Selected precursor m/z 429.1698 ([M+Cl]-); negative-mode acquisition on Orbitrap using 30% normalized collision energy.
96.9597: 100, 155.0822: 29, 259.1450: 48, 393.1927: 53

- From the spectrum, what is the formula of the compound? C22H26N4O3
- Which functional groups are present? amide; benzene ring; pyridine; piperidine
- Any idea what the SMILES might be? O=C(CNC(=O)C1CCCN(C(=O)c2ccncc2)C1)NCCc1ccccc1
